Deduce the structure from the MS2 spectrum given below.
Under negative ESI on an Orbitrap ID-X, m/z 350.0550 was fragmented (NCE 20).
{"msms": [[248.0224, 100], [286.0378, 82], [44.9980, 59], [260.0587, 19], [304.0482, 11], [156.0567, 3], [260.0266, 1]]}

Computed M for [M+HCOO]-: 350.0550 - 44.9982 = 305.0568
Mass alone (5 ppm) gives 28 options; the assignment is C14H12ClN3O3, error +0.3 ppm, RDBE 10.
Here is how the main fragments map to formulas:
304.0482 C14H11ClN3O3-, loss of formic acid from the adduct (CH2O2)
286.0378 C14H9ClN3O2-, loss of CH4O3
260.0587 C13H11ClN3O-, loss of C2H2O4
248.0224 C11H7ClN3O2-, loss of C4H6O3
Assign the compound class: Imidazolidines
Conclusion: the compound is Cc1c(N2C(=O)C3C(O)CCN3C2=O)ccc(C#N)c1Cl, formula C14H12ClN3O3.
